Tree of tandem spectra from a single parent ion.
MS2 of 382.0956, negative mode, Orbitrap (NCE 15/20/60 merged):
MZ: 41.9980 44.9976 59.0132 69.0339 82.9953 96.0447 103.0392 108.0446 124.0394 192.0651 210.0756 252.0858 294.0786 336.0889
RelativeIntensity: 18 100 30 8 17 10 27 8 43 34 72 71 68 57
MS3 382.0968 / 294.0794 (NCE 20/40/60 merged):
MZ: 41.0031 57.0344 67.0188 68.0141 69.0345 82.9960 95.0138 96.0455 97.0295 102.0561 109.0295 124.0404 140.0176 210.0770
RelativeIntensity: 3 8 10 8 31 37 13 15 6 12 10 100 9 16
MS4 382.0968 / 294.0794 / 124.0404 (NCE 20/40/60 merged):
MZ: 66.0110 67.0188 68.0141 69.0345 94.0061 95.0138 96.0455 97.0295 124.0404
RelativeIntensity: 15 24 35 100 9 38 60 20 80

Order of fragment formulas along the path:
C17H20NO7S-, minus C3H4O3 gives C14H16NO4S-, minus C8H10O2S gives C6H6NO2-
1. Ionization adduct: [M+HCOO]-
2. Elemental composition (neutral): C16H19NO5S
3. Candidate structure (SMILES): c1ccoc1C(O)(CNC(=O)C(C)(C)OC(C)=O)c1cccs1
4. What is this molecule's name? 1-((2-(furan-2-yl)-2-hydroxy-2-(thiophen-2-yl)ethyl)amino)-2-methyl-1-oxopropan-2-yl acetate
